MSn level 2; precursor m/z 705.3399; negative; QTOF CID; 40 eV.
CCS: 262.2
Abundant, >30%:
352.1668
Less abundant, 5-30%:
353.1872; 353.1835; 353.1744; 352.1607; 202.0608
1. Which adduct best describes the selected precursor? [2M-H]-
2. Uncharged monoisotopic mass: 353.1739
3. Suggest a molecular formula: C20H23N3O3
4. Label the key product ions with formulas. 352.1668 C20H22N3O3-; 202.0608 C10H8N3O2-
5. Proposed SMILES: Cc1ccnc2c1NC(=O)CN2C(=O)COc1ccccc1C(C)(C)C
